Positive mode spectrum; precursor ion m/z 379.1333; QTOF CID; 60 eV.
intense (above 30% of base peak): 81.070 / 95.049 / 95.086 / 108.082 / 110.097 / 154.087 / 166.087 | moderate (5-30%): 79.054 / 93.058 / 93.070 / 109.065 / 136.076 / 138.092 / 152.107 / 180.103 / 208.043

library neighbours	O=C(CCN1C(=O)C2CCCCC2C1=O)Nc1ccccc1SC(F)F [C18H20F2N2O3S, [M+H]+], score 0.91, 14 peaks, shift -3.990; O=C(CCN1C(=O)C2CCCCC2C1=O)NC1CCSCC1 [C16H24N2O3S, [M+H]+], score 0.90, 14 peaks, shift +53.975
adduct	[M+H]+
candidate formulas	C15H20F6O4 (-1.5 ppm), C18H22N2O5S (+2.9 ppm), C17H24ClFO6 (+3.9 ppm), C13H26ClF2N2O4P (-7.0 ppm), C14H24ClN4O4P (+9.7 ppm); 132 CHNOPSFCl formulas within 10 ppm
formula	C18H22N2O5S
fragments	166.087 C9H12NO2+, 154.087 C8H12NO2+, 110.097 C7H12N+, 109.065 C7H9O+, 108.082 C7H10N+, 95.086 C7H11+, 95.049 C6H7O+, 81.070 C6H9+
rdbe	9
smiles	CS(=O)(=O)c1cccc(NC(=O)CCN2C(=O)C3CCCCC3C2=O)c1
name	3-(1,3-dioxo-octahydro-1H-isoindol-2-yl)-N-(3-methanesulfonylphenyl)propanamide
